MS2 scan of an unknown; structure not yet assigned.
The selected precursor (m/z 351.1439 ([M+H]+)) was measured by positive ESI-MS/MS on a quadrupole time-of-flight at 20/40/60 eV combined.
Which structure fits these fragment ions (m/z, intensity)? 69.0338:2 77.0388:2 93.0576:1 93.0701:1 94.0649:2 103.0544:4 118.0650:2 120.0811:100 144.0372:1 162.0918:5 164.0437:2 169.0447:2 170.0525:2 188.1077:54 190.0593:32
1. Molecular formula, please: C17H17F3N4O
2. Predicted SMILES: CC(Nc1nccc(C(F)(F)F)n1)c1ccc(NC(=O)C2CC2)cc1
